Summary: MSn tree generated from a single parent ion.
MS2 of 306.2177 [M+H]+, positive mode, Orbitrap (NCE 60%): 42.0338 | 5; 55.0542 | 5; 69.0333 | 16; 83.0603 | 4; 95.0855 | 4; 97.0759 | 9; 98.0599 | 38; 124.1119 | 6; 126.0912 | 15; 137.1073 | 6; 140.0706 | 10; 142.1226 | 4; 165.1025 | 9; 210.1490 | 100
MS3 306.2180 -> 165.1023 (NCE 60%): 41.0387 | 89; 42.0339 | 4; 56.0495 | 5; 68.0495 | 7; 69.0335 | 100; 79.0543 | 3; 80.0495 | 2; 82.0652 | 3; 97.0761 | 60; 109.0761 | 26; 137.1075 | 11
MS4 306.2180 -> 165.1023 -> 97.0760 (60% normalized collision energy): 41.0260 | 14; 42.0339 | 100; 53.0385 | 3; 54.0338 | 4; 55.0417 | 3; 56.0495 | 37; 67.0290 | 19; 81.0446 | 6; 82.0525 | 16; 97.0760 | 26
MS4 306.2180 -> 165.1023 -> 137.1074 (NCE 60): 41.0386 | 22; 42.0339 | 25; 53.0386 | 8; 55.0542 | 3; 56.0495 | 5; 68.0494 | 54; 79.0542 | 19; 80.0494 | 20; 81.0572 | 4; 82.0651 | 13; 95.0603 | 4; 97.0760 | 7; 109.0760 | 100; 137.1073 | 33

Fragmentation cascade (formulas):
C17H28N3O2+ -(C8H15NO)-> C9H13N2O+ -(C4H4O)-> C5H9N2+
C17H28N3O2+ -(C8H15NO)-> C9H13N2O+ -(CO)-> C8H13N2+
Formula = C17H27N3O2
Smiles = Cc1cc(C)n(CCCC(=O)N2CCC3(CCCO3)CC2)n1
